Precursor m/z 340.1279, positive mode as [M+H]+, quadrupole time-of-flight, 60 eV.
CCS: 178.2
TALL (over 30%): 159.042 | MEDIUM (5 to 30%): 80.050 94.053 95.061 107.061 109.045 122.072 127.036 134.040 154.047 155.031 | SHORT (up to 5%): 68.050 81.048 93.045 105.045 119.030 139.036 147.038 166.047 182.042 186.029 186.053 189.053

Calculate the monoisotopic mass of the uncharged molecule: 339.1195. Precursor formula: C16H17F3N3O2+. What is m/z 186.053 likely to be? C9H7F3N+. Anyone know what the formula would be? C16H16F3N3O2. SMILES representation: COC(C(=O)N1CCc2nc[nH]c2C1)c1ccccc1C(F)(F)F.
